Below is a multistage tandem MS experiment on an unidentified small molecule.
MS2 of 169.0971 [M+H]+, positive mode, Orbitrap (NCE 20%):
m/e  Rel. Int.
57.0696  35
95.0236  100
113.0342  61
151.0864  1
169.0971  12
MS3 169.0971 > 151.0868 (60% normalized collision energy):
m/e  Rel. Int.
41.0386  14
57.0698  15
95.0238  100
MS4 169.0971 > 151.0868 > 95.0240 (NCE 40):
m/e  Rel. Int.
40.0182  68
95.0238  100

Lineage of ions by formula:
C8H13N2O2+ -(H2O)-> C8H11N2O+ -(C4H8)-> C4H3N2O+
Formula: C8H12N2O2
Name: 1-ISOBUTYL-1H-PYRAZOLE-5-CARBOXYLIC ACID
Smiles: C(C)(C)Cn1nccc1C(=O)O
